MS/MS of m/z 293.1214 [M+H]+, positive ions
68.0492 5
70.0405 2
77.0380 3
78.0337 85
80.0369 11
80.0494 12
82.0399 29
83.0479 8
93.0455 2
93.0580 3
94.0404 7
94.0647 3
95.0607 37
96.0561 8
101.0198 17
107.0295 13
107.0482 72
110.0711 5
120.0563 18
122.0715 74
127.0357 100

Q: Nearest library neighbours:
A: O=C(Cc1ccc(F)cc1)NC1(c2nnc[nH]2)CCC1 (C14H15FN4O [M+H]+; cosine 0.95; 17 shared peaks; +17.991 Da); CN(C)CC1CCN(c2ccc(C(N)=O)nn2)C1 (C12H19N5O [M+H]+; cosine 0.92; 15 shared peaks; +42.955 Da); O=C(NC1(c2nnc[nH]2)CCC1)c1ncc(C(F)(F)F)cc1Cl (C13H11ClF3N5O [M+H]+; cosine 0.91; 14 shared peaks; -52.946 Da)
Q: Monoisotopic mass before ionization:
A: 292.1136
Q: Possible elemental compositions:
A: C14H14F2N4O (+1.9 ppm), C11H15F3N4O2 (-2.0 ppm), C11H21ClN4OS (+5.7 ppm); 30 CHNOPSFCl formulas within 10 ppm
Q: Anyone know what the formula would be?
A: C14H14F2N4O
Q: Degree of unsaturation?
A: 9
Q: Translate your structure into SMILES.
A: Fc1cccc(CC(=O)NC2(c3nnc[nH]3)CCC2)c1F
Q: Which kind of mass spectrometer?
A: Bruker timsTOF Pro 2
Q: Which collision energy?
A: 60 eV
Q: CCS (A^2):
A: 164.1
